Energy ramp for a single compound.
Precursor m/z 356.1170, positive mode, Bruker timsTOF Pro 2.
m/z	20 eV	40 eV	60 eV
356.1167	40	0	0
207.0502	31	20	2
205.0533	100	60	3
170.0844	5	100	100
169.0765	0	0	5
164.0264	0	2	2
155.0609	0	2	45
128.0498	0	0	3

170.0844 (C11H10N2+) becomes the base peak at high energy, while 205.0533 (C11H10ClN2+) holds that role at low energy.
Question: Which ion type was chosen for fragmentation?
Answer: [M+H]+
Question: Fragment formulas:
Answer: 205.0533 C11H10ClN2+, 170.0844 C11H10N2+, 155.0609 C10H7N2+
Question: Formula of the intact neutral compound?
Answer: C19H18ClN3O2
Question: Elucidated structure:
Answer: Cn1ccnc1C(NC(=O)COc1ccccc1)c1ccc(Cl)cc1
